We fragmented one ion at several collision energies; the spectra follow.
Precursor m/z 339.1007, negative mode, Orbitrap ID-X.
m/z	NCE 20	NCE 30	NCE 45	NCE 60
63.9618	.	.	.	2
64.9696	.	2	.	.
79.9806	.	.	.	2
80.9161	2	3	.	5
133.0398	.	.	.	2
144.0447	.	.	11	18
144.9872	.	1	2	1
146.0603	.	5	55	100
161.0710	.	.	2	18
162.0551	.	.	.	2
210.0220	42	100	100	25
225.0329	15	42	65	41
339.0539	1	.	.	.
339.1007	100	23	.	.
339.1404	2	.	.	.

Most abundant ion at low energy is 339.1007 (C15H19N2O5S-); at high energy it is 146.0603 (C9H8NO-).
The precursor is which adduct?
[M-H]-
Top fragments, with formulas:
225.0329 C9H9N2O3S-; 210.0220 C9H8NO3S-; 146.0603 C9H8NO-; 144.0447 C9H6NO-
Composition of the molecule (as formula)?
C15H20N2O5S
Top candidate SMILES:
CCCCC(NS(=O)(=O)c1ccc2c(c1)CCC(=O)N2)C(=O)O
